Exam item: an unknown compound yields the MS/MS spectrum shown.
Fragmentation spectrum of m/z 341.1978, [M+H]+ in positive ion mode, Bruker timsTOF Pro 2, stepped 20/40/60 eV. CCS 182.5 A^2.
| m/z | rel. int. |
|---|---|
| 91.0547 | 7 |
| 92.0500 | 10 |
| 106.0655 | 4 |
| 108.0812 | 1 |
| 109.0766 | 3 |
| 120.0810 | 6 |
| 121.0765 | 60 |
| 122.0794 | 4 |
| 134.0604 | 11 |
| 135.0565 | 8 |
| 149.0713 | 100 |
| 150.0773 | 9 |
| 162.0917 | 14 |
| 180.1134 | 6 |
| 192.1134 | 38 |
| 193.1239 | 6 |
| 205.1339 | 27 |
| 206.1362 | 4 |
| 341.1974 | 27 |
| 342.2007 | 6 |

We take [M+H]+, so the intact neutral weighs 341.1978 - 1.0073 = 340.1905 Da.
Mass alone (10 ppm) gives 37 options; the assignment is C19H24N4O2, error +1.8 ppm, RDBE 10.
Peak-by-peak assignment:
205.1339 C12H17N2O+, loss of C7H8N2O
192.1134 C10H14N3O+, loss of C9H11NO
162.0917 C10H12NO+, loss of C9H13N3O
149.0713 C8H9N2O+, loss of C11H16N2O
135.0565 C7H7N2O+, loss of C12H18N2O
134.0604 C8H8NO+, loss of C11H17N3O
121.0765 C7H9N2+, loss of C12H16N2O2
92.0500 C6H6N+, loss of C13H19N3O2
91.0547 C7H7+, loss of C12H18N4O2
Substructure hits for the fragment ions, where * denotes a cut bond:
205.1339 *CN(C)CCC(=O)Nc1ccccc1C
192.1134 *CN(C)CC(=O)Nc1ccc(C)cn1
162.0917 *CCC(=O)Nc1ccccc1C
149.0713 *CC(=O)Nc1ccc(C)cn1
What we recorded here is 3-[methyl({[(5-methylpyridin-2-yl)carbamoyl]methyl})amino]-N-(2-methylphenyl)propanamide, with formula C19H24N4O2 and SMILES Cc1ccc(NC(=O)CN(C)CCC(=O)Nc2ccccc2C)nc1.
